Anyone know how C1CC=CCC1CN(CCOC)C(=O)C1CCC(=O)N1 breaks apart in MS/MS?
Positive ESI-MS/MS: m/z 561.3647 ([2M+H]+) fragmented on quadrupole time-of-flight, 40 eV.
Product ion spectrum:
84.0454[8](C4H6NO+)  95.0862[2](C7H11+)  138.1285[4](C9H16N+)  155.0818[4](C7H11N2O2+)  166.1231[12](C10H16NO+)  170.1547[100](C10H20NO+)  249.1604[49](C14H21N2O2+)  281.1867[78](C15H25N2O3+)
